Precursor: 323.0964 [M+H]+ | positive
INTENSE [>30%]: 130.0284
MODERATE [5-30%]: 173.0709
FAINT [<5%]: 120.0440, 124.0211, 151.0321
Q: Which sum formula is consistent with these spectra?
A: C17H14N4OS
Q: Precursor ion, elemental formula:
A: C17H15N4OS+
Q: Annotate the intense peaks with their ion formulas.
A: 173.0709 C10H9N2O+; 151.0321 C7H7N2S+; 130.0284 C8H4NO+
Q: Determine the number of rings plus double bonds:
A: 13
Q: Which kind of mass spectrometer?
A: Orbitrap ID-X
Q: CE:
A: 60% (normalized)
